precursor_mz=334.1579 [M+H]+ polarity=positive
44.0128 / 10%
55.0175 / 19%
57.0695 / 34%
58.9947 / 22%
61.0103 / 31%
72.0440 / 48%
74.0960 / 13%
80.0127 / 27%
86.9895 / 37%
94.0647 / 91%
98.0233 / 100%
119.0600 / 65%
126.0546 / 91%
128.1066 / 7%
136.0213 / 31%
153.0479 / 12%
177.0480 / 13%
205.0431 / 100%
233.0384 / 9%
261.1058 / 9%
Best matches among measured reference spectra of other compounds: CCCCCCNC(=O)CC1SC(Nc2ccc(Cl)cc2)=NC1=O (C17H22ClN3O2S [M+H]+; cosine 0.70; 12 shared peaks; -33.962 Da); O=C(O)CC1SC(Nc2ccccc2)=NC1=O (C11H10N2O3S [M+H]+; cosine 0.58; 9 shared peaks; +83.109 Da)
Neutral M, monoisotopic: 333.1511
What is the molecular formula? C17H23N3O2S
Major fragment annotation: 205.0431 C10H9N2OS+, 126.0546 C6H8NO2+, 119.0600 C7H7N2+, 98.0233 C4H4NO2+, 94.0647 C6H8N+
Do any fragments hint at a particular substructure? 57.0695 = butyl cation
Annotation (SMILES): CCCCN1C(=O)C(CC(=O)NCC)SC1=Nc1ccccc1
Instrument: Orbitrap ID-X
CE: NCE 60
